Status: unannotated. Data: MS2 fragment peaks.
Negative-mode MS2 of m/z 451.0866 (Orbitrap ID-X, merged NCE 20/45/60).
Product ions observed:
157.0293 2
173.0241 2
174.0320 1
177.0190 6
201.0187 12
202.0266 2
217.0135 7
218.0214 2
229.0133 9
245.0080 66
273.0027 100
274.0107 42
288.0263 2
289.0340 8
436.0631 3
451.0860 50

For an [M-H]- ion, the uncharged species has mass 451.0866 + 1.0073 = 452.0939 Da.
How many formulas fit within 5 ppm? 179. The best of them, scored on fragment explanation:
C17H20N6O5S2 +0.5 ppm, 100%
C21H21FO8S -0.5 ppm, 100%
C17H12N10O6 -0.6 ppm, 100%
C19H15F3N4O6 -1.1 ppm, 100%
C20H20O12 -3.5 ppm, 100%
Rather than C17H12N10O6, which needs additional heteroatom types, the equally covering C20H20O12 is selected (-3.5 ppm, RDBE 11).
What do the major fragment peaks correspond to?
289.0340 C14H9O7-, loss of an anhydrohexose (C6H10O5)
274.0107 C13H6O7-, loss of C7H13O5
273.0027 C13H5O7-, loss of C7H14O5
245.0080 C12H5O6-, loss of C8H14O6
229.0133 C12H5O5-, loss of C8H14O7
Match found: C20H20O12 / OC1C(O)C(CO)OC(Oc2cc(O)c3c(=O)c4c(O)ccc(O)c4oc3c2OC)C1O
